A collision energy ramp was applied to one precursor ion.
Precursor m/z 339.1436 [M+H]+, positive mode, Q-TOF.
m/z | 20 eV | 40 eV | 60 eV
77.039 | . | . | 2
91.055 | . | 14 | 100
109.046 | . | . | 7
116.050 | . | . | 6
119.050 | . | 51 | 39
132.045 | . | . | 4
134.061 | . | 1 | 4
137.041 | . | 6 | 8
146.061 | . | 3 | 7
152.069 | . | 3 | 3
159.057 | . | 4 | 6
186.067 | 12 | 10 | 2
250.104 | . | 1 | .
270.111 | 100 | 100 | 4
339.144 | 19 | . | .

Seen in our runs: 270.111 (C14H15F3NO+) tops the low-energy scan, 91.055 (C7H7+) tops the high-energy scan.
{"fragments": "270.111 C14H15F3NO+; 186.067 C10H8N3O+; 119.050 C8H7O+; 91.055 C7H7+", "formula": "C16H17F3N4O", "smiles": "FC(F)(F)C1CCN(C(=O)c2ccccc2Cn2cncn2)CC1"}
